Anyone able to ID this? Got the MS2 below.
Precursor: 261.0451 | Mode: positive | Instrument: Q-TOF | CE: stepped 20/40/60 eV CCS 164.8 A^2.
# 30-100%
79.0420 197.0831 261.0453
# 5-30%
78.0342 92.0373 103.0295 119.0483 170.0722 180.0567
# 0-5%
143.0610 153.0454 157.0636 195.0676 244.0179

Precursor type [M+H]+; M(neutral) = 261.0451 - 1.0073 = 260.0378 Da.
Note: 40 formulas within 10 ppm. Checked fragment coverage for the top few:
C11H8N4O2S +3.9 ppm, 97%
C8H7ClF2N6 -4.1 ppm, 48%
C7H13FO7S +4.7 ppm, 49%
C6H6F2N8S -10.0 ppm, 49%
Only C11H8N4O2S explains m/z 79.0420, assigning it to C5H5N+; C7H13FO7S does not.
Formula C11H8N4O2S matches the most product ion signal (+3.9 ppm, 10 rings plus double bonds).
Major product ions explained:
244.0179 C11H6N3O2S+, loss of ammonia (H3N)
103.0295 C6H3N2+, loss of C5H6N2O2S
92.0373 C5H4N2+, loss of C6H5N2O2S
79.0420 C5H5N+, loss of C6H4N3O2S
78.0342 C5H4N+, loss of C6H5N3O2S
Name: N-(4-cyanopyridin-2-yl)pyridine-3-sulfonamide; Formula: C11H8N4O2S; SMILES: N#Cc1ccnc(NS(=O)(=O)c2cccnc2)c1
